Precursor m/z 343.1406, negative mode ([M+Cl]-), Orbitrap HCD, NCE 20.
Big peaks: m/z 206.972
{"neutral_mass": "308.1712", "formula": "C14H23F3N2O2", "smiles": "C(NC(=O)NCC1CCCC(C(F)(F)F)C1)C1CCCO1"}
